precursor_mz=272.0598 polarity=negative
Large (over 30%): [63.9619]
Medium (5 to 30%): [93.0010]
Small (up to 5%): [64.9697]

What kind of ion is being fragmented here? [M-H]-
Which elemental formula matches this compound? C11H15NO5S
Key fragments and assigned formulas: 93.0010 C2H5O2S-, 64.9697 HO2S-, 63.9619 O2S-
SMILES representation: CCS(=O)(=O)NC(C(=O)O)c1cccc(OC)c1
Instrument: Orbitrap ID-X
CE: NCE 60
